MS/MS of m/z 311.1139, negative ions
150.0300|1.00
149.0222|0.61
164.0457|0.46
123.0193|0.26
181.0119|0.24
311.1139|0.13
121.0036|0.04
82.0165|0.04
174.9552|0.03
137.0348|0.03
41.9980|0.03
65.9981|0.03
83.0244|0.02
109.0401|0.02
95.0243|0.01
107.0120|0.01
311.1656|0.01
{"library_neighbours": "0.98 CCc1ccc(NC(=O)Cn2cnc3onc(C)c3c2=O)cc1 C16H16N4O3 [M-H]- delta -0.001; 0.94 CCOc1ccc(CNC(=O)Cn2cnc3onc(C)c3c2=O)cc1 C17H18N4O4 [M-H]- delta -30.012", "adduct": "[M-H]-", "neutral_mass": "312.1222", "formula": "C16H16N4O3", "fragments": "164.0457 C7H6N3O2-, 150.0300 C6H4N3O2-, 149.0222 C6H3N3O2-", "groups": "amide, benzene ring, pyrimidine", "smiles": "Cc1cccc(C)c1NC(=O)Cn1cnc2onc(C)c2c1=O", "name": "N-(2,6-DIMETHYLPHENYL)-2-{3-METHYL-4-OXO-4H,5H-[1,2]OXAZOLO[5,4-D]PYRIMIDIN-5-YL}ACETAMIDE", "instrument": "Orbitrap ID-X", "collision_energy": "NCE 30"}
